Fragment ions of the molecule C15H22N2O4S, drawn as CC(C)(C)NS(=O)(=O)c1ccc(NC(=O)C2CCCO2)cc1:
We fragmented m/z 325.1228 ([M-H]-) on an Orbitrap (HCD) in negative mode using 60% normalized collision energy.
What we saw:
INTENSE (above 30% of base peak): [92.0499, 122.0240, 181.9907, 189.0786, 190.0863]
MODERATE (5-30%): [67.0183, 197.0016, 205.0732]
